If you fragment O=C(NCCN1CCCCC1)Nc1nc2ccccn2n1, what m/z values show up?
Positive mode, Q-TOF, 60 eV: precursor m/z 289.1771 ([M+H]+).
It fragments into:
M 5-30%: 78.0342 91.0294 93.0457 [C5H5N2+] 112.1126 [C7H14N+] 133.0517 [C6H5N4+] 135.0672 [C6H7N4+] 160.0624 [C7H6N5+] | S >30%: 161.0466 [C7H5N4O+]
Ion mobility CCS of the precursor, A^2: 168.9
